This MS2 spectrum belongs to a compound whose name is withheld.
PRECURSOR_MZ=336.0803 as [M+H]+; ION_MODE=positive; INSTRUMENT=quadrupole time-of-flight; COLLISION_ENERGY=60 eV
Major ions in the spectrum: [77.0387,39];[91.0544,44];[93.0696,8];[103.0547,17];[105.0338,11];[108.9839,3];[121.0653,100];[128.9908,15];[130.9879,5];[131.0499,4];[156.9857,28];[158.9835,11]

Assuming [M+H]+, what neutral mass results? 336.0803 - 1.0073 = 335.0730 Da.
Mass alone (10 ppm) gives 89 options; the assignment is C17H15ClFNO3, error +1.7 ppm, RDBE 10.
Fragments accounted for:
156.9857 C7H3ClFO+, loss of C10H13NO2
121.0653 C8H9O+, loss of C9H7ClFNO2
103.0547 C8H7+, loss of C9H9ClFNO3
91.0544 C7H7+, loss of C10H9ClFNO3; benzyl/tropylium
77.0387 C6H5+, loss of C11H11ClFNO3; phenyl
Assigned: methyl 3-[(5-chloro-2-fluorophenyl)formamido]-3-phenylpropanoate / C17H15ClFNO3 / COC(=O)CC(NC(=O)c1cc(Cl)ccc1F)c1ccccc1
